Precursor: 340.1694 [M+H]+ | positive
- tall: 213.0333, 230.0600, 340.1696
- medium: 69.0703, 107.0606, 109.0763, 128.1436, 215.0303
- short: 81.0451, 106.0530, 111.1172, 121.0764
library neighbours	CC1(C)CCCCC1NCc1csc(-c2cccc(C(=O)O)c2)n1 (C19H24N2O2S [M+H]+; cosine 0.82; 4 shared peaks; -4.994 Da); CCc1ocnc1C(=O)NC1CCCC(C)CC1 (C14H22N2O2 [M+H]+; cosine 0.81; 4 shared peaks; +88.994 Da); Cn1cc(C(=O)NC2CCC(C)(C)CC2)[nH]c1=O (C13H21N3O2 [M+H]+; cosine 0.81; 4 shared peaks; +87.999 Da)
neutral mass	339.1617
candidate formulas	C14H19F2N7O (+0.6 ppm), C16H25N3O3S (+1.4 ppm), C13H24ClF2N5O (-4.8 ppm); 41 CHNOPSFCl formulas within 10 ppm
formula	C16H25N3O3S
precursor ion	C16H26N3O3S+
fragments	128.1436 C8H18N+, 111.1172 C8H15+, 109.0763 C6H9N2+, 107.0606 C6H7N2+, 69.0703 C5H9+
rdbe	6
smiles	c1cn(C2CC2)c(S(=O)(=O)CC(=O)NC2CCCCCCC2)n1
name	N-cyclooctyl-2-[(1-cyclopropyl-1H-imidazol-2-yl)sulfonyl]acetamide
instrument	Bruker timsTOF Pro 2
collision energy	20/40/60 eV combined
ccs	184.0
